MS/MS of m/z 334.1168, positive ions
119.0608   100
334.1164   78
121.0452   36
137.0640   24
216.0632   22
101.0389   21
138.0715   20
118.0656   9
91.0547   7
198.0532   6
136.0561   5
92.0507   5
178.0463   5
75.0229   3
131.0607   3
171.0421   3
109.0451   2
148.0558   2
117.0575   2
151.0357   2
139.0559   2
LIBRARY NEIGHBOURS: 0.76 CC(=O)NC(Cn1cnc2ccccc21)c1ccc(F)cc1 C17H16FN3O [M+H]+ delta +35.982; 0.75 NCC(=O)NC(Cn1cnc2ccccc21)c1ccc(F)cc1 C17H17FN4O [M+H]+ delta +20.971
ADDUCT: [M+H]+
NEUTRAL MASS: 333.1089
CANDIDATE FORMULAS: C17H14F3N3O (+1.9 ppm), C9H21F2N5O2S2 (-2.9 ppm), C15H19F3NO2P (-3.1 ppm), C11H19N5O5S (-3.5 ppm), C16H22Cl2FNO (+9.8 ppm); 67 CHNOPSFCl formulas within 10 ppm
FORMULA: C17H14F3N3O
DIAGNOSTIC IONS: 91.0547 = benzyl/tropylium
GROUPS: amide; benzene ring; imidazole; aryl fluoride
SMILES: O=C(NC(Cn1cnc2ccccc21)c1ccc(F)cc1)C(F)F
INSTRUMENT: Bruker timsTOF Pro 2
COLLISION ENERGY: stepped 20/40/60 eV
CCS: 173.3
